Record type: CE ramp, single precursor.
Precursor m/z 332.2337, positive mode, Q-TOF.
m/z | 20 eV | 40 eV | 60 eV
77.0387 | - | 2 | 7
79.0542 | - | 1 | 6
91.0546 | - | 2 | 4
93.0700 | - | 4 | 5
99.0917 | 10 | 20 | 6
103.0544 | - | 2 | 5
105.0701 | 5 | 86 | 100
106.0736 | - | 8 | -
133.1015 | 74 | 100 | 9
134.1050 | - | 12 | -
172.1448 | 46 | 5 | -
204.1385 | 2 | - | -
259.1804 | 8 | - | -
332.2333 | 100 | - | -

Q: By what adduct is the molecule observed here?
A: [M+H]+
Q: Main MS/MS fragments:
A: 172.1448 C8H18N3O+; 133.1015 C10H13+; 99.0917 C5H11N2+
Q: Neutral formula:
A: C19H29N3O2
Q: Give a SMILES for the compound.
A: c1ccc(C(C)(C)C(=O)N2CCN(CC(=O)NCC)CC2)c(C)c1
